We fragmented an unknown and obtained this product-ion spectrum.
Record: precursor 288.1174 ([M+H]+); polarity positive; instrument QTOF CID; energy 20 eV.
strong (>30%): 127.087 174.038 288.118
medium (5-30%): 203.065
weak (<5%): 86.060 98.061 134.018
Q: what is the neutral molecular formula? C15H17N3OS. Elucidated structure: CNC(=O)C1CN(Cc2nc(-c3ccccc3)cs2)C1.
